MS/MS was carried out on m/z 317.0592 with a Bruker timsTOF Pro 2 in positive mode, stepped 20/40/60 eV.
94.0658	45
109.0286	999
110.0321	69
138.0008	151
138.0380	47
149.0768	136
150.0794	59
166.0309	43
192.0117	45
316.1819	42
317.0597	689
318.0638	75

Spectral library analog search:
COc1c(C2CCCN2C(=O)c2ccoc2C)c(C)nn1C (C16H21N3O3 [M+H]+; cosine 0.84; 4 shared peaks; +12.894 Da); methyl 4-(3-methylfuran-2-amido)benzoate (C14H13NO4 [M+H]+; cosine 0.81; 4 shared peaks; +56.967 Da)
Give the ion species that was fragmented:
[M+H-CH3OH]+
Formula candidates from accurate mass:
C16H16N2O5S (+0.4 ppm), C11H23Cl2N2O4P (+2.6 ppm), C11H16F4N2O4S (+4.2 ppm), C8H15ClF2N6O5 (+6.0 ppm); 114 CHNOPSFCl formulas within 10 ppm
What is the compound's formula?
C16H16N2O5S
Functional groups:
ester, amide, lactam, methoxy, furan, thiophene
Resolved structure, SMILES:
COC(=O)c1ccsc1N1CCC(NC(=O)c2ccoc2C)C1=O
